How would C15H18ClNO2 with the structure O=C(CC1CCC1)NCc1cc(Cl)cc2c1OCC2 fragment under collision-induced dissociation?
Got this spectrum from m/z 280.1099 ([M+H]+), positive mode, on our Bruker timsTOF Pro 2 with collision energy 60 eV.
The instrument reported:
Ion m/z,norm. int.,label
77.0393,65,C6H5+
78.0467,13,C6H6+
102.0471,11,C8H6+
103.0550,100,C8H7+
104.0627,44,C8H8+
131.0497,10,C9H7O+
132.0575,10,
137.0153,2,C8H6Cl+
139.0318,75,C8H8Cl+
167.0270,21,C9H8ClO+
